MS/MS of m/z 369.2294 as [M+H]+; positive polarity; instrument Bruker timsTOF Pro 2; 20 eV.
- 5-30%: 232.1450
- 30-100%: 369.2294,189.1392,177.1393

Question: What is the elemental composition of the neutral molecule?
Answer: C21H28N4O2
Question: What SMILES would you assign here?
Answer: c1(C(CO)NC(=O)NCc2ccc(N3CCC(C)CC3)nc2)ccccc1
Question: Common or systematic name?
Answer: 1-(2-hydroxy-1-phenylethyl)-3-{[6-(4-methylpiperidin-1-yl)pyridin-3-yl]methyl}urea
